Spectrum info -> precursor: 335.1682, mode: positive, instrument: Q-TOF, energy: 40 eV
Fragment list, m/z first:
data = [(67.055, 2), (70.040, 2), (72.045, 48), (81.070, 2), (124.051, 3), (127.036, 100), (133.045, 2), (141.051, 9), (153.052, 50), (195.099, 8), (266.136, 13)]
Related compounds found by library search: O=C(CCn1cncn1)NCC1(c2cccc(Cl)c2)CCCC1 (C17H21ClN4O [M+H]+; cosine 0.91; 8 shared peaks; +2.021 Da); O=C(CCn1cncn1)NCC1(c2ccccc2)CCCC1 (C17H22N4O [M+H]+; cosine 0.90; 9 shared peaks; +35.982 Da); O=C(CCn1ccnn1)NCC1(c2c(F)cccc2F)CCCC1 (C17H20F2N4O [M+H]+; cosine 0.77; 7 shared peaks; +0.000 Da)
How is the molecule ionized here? [M+H]+
Molecular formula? C17H20F2N4O
How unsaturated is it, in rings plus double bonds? 9
Structure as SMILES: O=C(CCn1cncn1)NCC1(c2c(F)cccc2F)CCCC1
